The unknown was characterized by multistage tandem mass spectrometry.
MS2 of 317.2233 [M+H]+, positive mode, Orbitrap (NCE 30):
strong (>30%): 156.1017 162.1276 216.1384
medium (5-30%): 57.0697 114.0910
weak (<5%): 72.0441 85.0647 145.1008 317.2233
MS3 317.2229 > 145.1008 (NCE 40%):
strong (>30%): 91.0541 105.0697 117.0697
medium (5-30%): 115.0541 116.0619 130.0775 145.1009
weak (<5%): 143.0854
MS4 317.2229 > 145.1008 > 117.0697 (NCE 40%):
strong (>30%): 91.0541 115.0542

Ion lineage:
C19H29N2O2+ -(C8H16N2O2)-> C11H13+ -(C2H4)-> C9H9+
{"formula": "C19H28N2O2", "smiles": "CC(C)(C)C(=O)NCCC(=O)N1CCCC1Cc1ccccc1"}
